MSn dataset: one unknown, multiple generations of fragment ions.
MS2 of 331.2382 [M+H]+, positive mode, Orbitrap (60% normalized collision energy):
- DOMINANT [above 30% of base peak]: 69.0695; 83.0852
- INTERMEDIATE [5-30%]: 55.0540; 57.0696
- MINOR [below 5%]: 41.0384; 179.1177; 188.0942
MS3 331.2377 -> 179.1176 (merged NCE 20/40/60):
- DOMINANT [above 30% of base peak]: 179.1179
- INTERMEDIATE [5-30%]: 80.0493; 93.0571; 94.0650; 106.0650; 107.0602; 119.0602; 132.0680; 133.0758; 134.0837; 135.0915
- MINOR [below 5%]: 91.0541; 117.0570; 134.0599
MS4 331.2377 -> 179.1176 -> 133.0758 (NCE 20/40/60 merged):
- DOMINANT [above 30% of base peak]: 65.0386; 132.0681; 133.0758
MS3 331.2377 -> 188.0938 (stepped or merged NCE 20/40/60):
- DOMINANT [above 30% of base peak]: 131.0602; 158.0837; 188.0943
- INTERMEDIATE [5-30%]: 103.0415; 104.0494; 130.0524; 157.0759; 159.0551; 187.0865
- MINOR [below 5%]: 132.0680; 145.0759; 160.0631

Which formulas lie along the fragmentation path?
C20H31N2O2+ -(C10H16O)-> C10H15N2O+ -(C2H6O)-> C8H9N2+
C20H31N2O2+ -(C9H19O)-> C11H12N2O+
- Formula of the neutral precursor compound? C20H30N2O2
- What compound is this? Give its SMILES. C1(CCC)CCC(C(=O)Nc2ccccc2N2CCOCC2)CC1
- Name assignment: N-[2-(morpholin-4-yl)phenyl]-4-propylcyclohexanecarboxamide
